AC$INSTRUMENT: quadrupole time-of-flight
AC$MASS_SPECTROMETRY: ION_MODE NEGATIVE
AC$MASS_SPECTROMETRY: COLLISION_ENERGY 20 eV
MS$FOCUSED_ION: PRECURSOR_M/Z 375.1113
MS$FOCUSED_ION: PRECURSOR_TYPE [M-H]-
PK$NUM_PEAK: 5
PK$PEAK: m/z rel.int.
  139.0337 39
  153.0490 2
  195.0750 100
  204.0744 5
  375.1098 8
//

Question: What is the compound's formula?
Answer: C15H19F3N4O2S
Question: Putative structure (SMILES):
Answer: Cc1cc(C)nc(SCC(=O)N2CCCC2C(=O)NCC(F)(F)F)n1
Question: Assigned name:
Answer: 1-{2-[(4,6-dimethylpyrimidin-2-yl)sulfanyl]acetyl}-N-(2,2,2-trifluoroethyl)pyrrolidine-2-carboxamide
